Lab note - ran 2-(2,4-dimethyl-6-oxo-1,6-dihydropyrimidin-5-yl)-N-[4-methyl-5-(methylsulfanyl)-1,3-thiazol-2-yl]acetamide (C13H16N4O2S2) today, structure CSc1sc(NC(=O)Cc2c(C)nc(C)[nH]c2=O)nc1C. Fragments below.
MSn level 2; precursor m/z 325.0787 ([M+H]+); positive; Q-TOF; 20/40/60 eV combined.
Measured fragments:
161.020 100 C5H9N2S2+
137.071 64 C7H9N2O+
165.066 44 C8H9N2O2+
145.997 25 C4H6N2S2+
96.045 21
113.017 6 C4H5N2S+
325.080 5 C13H17N4O2S2+
143.994 3 C5H6NS2+
